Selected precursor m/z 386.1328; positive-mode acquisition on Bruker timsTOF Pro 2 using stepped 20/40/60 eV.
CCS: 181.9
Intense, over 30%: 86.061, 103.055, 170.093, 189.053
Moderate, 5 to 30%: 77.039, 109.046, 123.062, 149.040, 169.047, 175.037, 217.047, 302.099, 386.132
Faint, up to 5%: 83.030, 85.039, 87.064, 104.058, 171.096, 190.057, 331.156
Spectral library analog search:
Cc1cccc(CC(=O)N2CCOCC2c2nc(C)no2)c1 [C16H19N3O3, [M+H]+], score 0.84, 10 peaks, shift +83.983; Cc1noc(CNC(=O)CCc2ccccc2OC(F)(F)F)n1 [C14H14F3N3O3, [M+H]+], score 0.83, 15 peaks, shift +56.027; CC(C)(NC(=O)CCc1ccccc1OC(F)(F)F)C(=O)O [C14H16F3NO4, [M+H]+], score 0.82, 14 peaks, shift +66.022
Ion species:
[M+H]+
Proposed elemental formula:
C17H18F3N3O4
Peak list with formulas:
189.053 C9H8F3O+, 175.037 C8H6F3O+, 86.061 C4H8NO+
Assigned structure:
Cc1noc(C2COCCN2C(=O)CCc2ccccc2OC(F)(F)F)n1
Name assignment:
1-[3-(3-methyl-1,2,4-oxadiazol-5-yl)morpholin-4-yl]-3-[2-(trifluoromethoxy)phenyl]propan-1-one
